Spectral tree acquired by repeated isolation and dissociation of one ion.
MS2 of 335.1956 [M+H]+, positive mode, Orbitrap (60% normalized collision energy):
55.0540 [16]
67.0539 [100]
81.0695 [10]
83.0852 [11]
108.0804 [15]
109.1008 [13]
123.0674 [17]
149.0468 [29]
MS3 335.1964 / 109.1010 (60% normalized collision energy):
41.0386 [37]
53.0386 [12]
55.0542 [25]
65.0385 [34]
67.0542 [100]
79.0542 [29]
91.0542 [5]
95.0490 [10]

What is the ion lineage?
C18H27N2O4+, minus C10H14N2O4 gives C8H13+
FORMULA	C18H26N2O4
SMILES	COc1ccc(C)cc1NC(=O)C(=O)NCC(O)C1CCCCC1
